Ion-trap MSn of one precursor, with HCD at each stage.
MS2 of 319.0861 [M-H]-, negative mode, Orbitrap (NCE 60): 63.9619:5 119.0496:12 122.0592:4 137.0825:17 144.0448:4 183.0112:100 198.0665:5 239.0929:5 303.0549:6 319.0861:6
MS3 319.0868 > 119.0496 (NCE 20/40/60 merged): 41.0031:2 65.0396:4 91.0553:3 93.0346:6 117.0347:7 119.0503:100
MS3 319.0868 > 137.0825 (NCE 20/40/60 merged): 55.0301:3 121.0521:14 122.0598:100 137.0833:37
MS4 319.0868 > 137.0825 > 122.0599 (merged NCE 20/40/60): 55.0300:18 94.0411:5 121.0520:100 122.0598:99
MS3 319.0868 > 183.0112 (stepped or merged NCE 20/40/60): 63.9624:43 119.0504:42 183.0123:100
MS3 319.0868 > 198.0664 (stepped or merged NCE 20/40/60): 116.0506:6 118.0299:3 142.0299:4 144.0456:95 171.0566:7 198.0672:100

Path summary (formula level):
C14H15N4O3S- -(C6H8N4O2S)-> C8H7O-
C14H15N4O3S- -(C8H6O3S)-> C6H9N4- -(CH3)-> C5H6N4-
C14H15N4O3S- -(C6H8N4)-> C8H7O3S-
{"formula": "C14H16N4O3S", "smiles": "CN(C)c1ncc(NS(=O)(=O)c2ccc3c(c2)CCO3)cn1", "name": "N-[2-(dimethylamino)pyrimidin-5-yl]-2,3-dihydro-1-benzofuran-5-sulfonamide"}
